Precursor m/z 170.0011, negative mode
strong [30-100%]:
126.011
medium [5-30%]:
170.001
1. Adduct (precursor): [M-H]-
2. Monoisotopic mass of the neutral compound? 171.0087
3. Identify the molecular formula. C7H6ClNO2
4. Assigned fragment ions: 126.011 C6H5ClN-
5. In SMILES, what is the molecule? Cc1c(Cl)cncc1C(=O)O
6. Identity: 5-Chloro-4-methylnicotinic acid
7. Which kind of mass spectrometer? Orbitrap ID-X
8. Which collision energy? 20% (normalized)
